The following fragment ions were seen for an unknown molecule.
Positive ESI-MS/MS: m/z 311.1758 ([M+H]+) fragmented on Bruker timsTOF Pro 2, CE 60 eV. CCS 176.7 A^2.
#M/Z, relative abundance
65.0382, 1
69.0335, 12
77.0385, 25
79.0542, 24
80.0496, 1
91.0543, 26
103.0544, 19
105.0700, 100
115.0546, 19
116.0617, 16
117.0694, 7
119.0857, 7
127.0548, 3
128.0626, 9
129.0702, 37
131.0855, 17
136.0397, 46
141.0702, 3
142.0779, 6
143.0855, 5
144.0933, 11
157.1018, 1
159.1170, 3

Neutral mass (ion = [M+H]+): 311.1758 - 1.0073 = 310.1685 Da.
26 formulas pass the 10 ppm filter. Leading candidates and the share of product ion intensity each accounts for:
C12H22N8S -0.9 ppm, 97%
C19H22N2O2 +1.3 ppm, 100%
C16H23FN2O3 -2.4 ppm, 99%
C12H19FN8O +6.2 ppm, 89%
C16H26N2O2S -9.6 ppm, 99%
Equal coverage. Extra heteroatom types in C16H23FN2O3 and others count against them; C19H22N2O2 stands (+1.3 ppm, RDBE 10).
Sub-formulas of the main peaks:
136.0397 C7H6NO2+, loss of C12H17N
129.0702 C10H9+, loss of C9H14N2O2
105.0700 C8H9+, loss of C11H14N2O2
91.0543 C7H7+, loss of C12H16N2O2; benzyl/tropylium
77.0385 C6H5+, loss of C13H18N2O2; phenyl
Annotated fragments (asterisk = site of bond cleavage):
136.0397 *C(=O)c1cc(C2CC2)on1
129.0702 *CCC(*)c1ccc(C)cc1
105.0700 *C(*)c1ccc(C)cc1
91.0543 *c1ccc(C)cc1
The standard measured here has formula C19H22N2O2 and structure Cc1ccc(C2CCCCN2C(=O)c2cc(C3CC3)on2)cc1.
Stereochemistry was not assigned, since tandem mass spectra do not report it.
